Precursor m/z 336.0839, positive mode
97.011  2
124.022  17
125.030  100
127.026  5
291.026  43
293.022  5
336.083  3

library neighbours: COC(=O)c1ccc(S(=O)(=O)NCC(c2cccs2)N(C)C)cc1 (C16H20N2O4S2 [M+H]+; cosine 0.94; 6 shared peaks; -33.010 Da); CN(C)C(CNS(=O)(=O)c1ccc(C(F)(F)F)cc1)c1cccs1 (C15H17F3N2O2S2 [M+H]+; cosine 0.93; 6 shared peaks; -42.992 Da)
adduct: [M+H]+
candidate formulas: C15H17N3O2S2 (+1.2 ppm), C12H18FN3O3S2 (-2.2 ppm), C18H10F5N (+9.8 ppm); 86 CHNOPSFCl formulas within 10 ppm
formula: C15H17N3O2S2
precursor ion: C15H18N3O2S2+
fragments: 291.026 C13H11N2O2S2+, 125.030 C6H7NS+, 124.022 C6H6NS+
smiles: CN(C)C(CNS(=O)(=O)c1ccc(C#N)cc1)c1cccs1
instrument: Bruker timsTOF Pro 2
collision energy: 20 eV
ccs: 179.2
